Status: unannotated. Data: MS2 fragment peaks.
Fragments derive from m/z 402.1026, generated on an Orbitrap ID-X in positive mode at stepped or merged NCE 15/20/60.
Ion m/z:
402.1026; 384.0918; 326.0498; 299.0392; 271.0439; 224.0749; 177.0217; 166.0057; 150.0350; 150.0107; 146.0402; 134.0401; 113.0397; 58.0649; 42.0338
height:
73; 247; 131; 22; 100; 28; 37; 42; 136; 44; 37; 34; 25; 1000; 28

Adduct [M+H]+ -> M = 402.1026 - 1.0073 = 401.0953 Da
We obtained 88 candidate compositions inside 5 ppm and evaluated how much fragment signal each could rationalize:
C14H20F4N3O2PS +0.8 ppm, 95%
C12H17FN9O2PS +1.4 ppm, 95%
C15H14F3N5O5 +1.5 ppm, 100%
C13H16F5N5O2S +2.1 ppm, 95%
C20H17ClFN3O3 +2.7 ppm, 100%
Both C20H17ClFN3O3 and C15H14F3N5O5 account for the product ions equally. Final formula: C20H17ClFN3O3 (+2.7 ppm, RDBE 13).
So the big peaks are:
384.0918 C20H16ClFN3O2+, loss of water (H2O)
326.0498 C17H10ClFN3O+, loss of C3H8O2
271.0439 C15H9ClFN2+, loss of C5H9NO3
177.0217 C9H6ClN2+, loss of C11H12FNO3
58.0649 C3H8N+, loss of C17H10ClFN2O3
Proposed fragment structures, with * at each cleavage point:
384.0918 *CC(C)NC(=O)c1cc(-c2ccc(Cl)cc2)nn(-c2cccc(F)c2)c1=O
58.0649 *CC(C)N*
Confirmed: CC(CO)NC(=O)c1cc(-c2ccc(Cl)cc2)nn(-c2cccc(F)c2)c1=O (C20H17ClFN3O3).
